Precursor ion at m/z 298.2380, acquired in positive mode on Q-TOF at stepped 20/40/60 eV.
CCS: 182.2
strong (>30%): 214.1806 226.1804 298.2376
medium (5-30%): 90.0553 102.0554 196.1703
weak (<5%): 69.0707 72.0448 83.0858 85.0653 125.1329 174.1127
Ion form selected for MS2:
[M+H]+
Which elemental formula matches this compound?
C17H31NO3
Formula, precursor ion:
C17H32NO3+
Q: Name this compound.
N-[1-(3-methylcyclohexyl)ethyl]-3-(oxan-4-yloxy)propanamide
Write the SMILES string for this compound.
CC1CCCC(C(C)NC(=O)CCOC2CCOCC2)C1
